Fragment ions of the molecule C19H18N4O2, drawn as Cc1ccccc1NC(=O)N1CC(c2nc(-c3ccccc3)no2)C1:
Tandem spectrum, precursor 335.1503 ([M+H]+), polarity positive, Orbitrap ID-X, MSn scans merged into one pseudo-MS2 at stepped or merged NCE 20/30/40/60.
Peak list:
# abundant [above 30% of base peak]
51.0229 55.0177 77.0384 95.0489 131.0601 173.0709
# less abundant [5-30%]
53.0385 79.0541 105.0445 134.0598 202.0975 335.1500
# low abundance [below 5%]
91.0540 106.0649 119.0602
